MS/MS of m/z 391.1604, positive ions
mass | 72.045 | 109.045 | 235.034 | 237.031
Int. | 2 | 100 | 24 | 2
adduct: [M+H]+
neutral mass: 390.1526
candidate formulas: C19H23FN4O2S (+1.4 ppm), C19H18N8O2 (-5.5 ppm), C13H30N2O7S2 (+9.4 ppm); 122 CHNOPSFCl formulas within 10 ppm
formula: C19H23FN4O2S
fragments: 235.034 C11H8FN2OS+, 109.045 C7H6F+
diagnostic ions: 109.045 = fluorobenzyl
groups: urea; benzene ring; piperidine; thiazole; aryl fluoride
smiles: CN(C)C(=O)N1CCC(C(=O)N=c2sccn2Cc2ccccc2F)CC1
instrument: Bruker timsTOF Pro 2
collision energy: 40 eV
ccs: 184.1
